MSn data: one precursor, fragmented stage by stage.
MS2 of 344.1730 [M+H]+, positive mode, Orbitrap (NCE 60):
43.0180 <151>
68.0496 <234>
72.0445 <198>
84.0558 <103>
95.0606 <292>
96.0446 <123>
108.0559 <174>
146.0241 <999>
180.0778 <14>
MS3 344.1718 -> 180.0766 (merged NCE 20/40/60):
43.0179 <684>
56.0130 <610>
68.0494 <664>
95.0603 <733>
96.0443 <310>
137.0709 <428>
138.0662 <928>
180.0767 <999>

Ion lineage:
C17H22N5O3+ -(C9H12N2O)-> C8H10N3O2+
Anyone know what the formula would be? C17H21N5O3
Tentative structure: Cc1nc(C2CCN(C(=O)Nc3ccc(C(=O)N(C)C)cc3)C2)no1
